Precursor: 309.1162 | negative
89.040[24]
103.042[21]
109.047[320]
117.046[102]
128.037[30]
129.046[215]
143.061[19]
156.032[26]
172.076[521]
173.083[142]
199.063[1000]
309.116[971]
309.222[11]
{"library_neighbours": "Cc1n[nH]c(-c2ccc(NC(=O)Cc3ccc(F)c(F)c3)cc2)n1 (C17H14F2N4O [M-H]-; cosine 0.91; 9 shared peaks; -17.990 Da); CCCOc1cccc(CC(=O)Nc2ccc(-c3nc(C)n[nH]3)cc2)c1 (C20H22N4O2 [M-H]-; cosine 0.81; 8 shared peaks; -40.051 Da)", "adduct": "[M-H]-", "neutral_mass": "310.1230", "formula": "C17H15FN4O", "fragments": "199.063 C10H7N4O-; 173.083 C9H9N4-; 129.046 C8H5N2-; 128.037 C8H4N2-; 109.047 C7H6F-", "smiles": "Cc1n[nH]c(-c2ccc(NC(=O)Cc3cccc(F)c3)cc2)n1", "name": "2-(3-fluorophenyl)-N-[4-(3-methyl-1H-1,2,4-triazol-5-yl)phenyl]acetamide", "instrument": "Bruker timsTOF Pro 2", "collision_energy": "stepped 20/40/60 eV", "ccs": "180.0"}
